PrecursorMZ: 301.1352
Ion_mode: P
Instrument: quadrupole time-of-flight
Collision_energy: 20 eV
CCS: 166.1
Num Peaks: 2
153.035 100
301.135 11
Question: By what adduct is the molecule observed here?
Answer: [M+H]+
Question: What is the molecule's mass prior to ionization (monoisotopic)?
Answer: 300.1274
Question: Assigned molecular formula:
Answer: C17H17FN2O2
Question: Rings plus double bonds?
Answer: 10
Question: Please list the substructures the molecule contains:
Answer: amide, methoxy, benzene ring, pyridine, aryl fluoride
Question: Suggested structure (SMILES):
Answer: COc1ccc(C(=O)N(Cc2ccccn2)C2CC2)c(F)c1
